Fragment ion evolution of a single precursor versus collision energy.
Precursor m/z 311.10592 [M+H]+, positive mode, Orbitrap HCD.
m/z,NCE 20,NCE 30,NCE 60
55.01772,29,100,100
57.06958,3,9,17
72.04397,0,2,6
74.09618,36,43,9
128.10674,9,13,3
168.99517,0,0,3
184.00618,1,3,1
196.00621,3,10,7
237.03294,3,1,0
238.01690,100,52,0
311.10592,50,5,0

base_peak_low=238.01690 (C10H8NO4S+); base_peak_high=55.01772 (C3H3O+)
{"fragments": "238.01690 C10H8NO4S+, 128.10674 C7H14NO+, 74.09618 C4H12N+, 57.06958 C4H9+, 55.01772 C3H3O+", "formula": "C14H18N2O4S", "smiles": "CC(C)CNC(=O)CCN1C(=O)c2ccccc2S1(=O)=O"}
